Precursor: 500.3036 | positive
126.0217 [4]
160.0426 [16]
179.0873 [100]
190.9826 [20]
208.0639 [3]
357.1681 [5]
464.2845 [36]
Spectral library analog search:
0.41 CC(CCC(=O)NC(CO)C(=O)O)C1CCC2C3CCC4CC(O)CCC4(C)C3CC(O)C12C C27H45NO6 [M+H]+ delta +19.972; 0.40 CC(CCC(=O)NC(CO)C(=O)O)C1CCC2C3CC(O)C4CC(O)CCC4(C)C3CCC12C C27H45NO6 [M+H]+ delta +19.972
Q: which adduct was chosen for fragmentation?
[M+H]+
What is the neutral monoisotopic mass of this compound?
499.2968
Elemental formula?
C26H45NO6S
Major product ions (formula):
464.2845 C26H42NO4S+; 208.0639 C7H14NO4S+; 160.0426 C6H10NO2S+; 126.0217 C2H8NO3S+
Class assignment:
Steroids and steroid derivatives / Bile acids, alcohols and derivatives
Contained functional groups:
amide, alcohol, sulfonic acid, steroid-type tetracycle
SMILES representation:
CC12CCC3C(C(O)CC4CC(O)CCC43C)C1CCC2C(C)CCC(=O)NCCS(=O)(=O)O
MS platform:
Orbitrap ID-X
Energy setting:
NCE 15
